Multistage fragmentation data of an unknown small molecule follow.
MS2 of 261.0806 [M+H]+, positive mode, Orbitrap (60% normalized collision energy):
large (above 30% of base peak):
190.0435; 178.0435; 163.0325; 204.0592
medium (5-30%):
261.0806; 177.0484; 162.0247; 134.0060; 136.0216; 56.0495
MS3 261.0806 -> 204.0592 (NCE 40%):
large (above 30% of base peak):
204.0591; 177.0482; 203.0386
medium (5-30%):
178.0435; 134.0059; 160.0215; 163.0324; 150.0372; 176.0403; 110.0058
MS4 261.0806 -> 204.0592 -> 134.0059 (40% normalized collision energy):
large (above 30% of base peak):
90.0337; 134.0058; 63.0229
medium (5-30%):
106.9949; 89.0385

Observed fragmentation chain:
C12H13N4OS+ -(C2H3NO)-> C10H10N3S+
FORMULA	C12H12N4OS
SMILES	O=C1CN(c2cc(-c3cccs3)ncn2)CCN1
